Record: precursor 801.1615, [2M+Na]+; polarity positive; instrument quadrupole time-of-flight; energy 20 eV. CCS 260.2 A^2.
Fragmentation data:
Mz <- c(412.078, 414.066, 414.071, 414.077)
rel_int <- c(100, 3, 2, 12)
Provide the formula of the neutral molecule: C18H19N3O3S2
